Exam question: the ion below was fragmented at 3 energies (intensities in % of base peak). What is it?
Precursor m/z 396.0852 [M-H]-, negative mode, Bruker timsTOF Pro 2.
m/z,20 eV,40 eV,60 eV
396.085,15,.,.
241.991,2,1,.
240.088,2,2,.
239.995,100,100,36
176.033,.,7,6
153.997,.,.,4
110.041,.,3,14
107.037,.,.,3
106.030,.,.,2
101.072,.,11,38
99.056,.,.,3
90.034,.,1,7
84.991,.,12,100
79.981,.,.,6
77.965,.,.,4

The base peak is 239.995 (C7H5F3NO3S-) when the collision energy is low and 84.991 (CF3O-) when it is high.
Main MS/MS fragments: 239.995 C7H5F3NO3S-, 101.072 C4H9N2O-, 84.991 CF3O-
Identify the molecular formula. C14H18F3N3O5S
Write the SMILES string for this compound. CNC(=O)CN(C)C(=O)CCNS(=O)(=O)c1ccc(OC(F)(F)F)cc1
Library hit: N-methyl-N-[(methylcarbamoyl)methyl]-3-[4-(trifluoromethoxy)benzenesulfonamido]propanamide
